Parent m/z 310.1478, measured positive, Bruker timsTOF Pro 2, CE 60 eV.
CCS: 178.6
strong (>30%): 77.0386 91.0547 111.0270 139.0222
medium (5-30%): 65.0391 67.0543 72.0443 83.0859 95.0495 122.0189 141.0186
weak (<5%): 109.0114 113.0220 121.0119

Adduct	[M+H]+
Formula	C16H23NO3S
Name	N-cyclohexyl-3-(4-methylbenzenesulfonyl)propanamide
Smiles	Cc1ccc(S(=O)(=O)CCC(=O)NC2CCCCC2)cc1
